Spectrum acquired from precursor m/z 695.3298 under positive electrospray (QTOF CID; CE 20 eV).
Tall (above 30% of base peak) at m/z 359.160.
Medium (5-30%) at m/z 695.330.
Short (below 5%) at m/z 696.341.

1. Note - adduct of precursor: [2M+Na]+
2. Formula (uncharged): C18H20N6O
